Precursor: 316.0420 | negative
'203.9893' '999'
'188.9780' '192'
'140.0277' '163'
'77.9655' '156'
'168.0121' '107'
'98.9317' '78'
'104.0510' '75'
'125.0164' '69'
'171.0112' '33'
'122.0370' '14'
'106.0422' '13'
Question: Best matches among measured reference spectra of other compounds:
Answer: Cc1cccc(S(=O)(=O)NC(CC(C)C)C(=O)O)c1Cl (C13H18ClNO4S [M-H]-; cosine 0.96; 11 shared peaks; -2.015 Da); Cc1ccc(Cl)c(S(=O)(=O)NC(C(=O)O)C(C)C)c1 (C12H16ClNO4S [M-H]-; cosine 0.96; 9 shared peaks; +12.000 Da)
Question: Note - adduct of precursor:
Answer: [M-H]-
Question: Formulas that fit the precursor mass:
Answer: C13H16ClNO4S (+1.3 ppm), C9H17FNO6PS (-1.7 ppm), C9H14F3N3O2S2 (+4.2 ppm), C22H7NO2 (+5.0 ppm), C9H9ClF5N5 (+8.2 ppm); 74 CHNOPSFCl formulas within 10 ppm
Question: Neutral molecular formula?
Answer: C13H16ClNO4S
Question: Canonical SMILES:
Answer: C(=O)(O)C(CC(=C)C)NS(=O)(=O)c1ccc(C)cc1Cl
Question: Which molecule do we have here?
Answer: 2-(2-chloro-4-methylbenzenesulfonamido)-4-methylpent-4-enoic acid
Question: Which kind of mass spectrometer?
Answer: Bruker timsTOF Pro 2
Question: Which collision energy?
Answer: 40 eV
Question: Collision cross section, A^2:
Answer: 169.2
